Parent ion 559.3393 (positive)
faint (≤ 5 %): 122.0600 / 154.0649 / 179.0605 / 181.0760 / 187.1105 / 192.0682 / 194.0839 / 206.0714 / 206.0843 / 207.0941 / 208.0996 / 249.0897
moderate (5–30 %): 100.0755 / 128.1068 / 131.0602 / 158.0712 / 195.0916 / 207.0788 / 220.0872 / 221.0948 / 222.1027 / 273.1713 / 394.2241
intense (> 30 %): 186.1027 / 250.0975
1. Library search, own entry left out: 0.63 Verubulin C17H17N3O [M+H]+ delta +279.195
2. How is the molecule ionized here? [M+H]+
3. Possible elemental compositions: C40H46S (0.0 ppm), C32H42N6O3 (+0.3 ppm), C34H51ClO2S (+3.9 ppm), C27H50F3O6P (+4.1 ppm); 107 CHNOPSFCl formulas within 5 ppm
4. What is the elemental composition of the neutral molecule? C32H42N6O3
5. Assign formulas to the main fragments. 394.2241 C22H28N5O2+, 250.0975 C15H12N3O+, 222.1027 C14H12N3+, 128.1068 C7H14NO+, 100.0755 C5H10NO+
6. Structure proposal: Cc1ccc(CCCO)c(NCc2ccc3nc(NCCCN4CCOCC4)n(Cc4nc(C)ccc4O)c3c2)c1
7. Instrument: Orbitrap ID-X, MSn scans merged into one pseudo-MS2
8. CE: merged NCE 20/30/40/60
